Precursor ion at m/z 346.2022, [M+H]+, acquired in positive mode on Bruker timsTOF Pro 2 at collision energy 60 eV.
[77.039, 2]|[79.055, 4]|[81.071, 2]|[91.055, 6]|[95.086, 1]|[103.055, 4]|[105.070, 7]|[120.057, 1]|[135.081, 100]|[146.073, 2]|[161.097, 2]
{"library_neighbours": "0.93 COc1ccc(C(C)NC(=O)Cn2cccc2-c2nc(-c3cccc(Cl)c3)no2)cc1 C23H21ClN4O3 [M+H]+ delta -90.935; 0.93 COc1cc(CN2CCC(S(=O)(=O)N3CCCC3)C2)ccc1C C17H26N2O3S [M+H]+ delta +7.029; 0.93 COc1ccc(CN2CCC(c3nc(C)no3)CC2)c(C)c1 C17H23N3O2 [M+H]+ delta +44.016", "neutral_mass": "345.1940", "formula": "C20H27NO4", "precursor_ion": "C20H28NO4+", "groups": "carboxylic acid, amide, methoxy, benzene ring", "smiles": "COc1ccc2c(c1)N(C(=O)CC1(C(=O)O)CCCCC1)CCCC2", "name": "1-[2-(8-methoxy-2,3,4,5-tetrahydro-1H-1-benzazepin-1-yl)-2-oxoethyl]cyclohexane-1-carboxylic acid"}
